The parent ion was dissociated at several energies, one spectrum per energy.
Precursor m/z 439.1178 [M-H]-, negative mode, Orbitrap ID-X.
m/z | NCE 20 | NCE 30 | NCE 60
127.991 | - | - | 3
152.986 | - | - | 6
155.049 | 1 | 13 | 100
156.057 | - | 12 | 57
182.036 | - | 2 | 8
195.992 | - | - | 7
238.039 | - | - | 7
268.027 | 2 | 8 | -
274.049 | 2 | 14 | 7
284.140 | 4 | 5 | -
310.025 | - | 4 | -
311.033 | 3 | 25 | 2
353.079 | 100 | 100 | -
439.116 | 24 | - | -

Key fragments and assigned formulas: 311.033 C15H8ClN4O2-; 156.057 C9H6N3-
Molecular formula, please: C22H21ClN4O4
Assigned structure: CC(C)Oc1ncc(-c2nc(-c3cccc4c3ccn4CCCC(=O)O)no2)cc1Cl
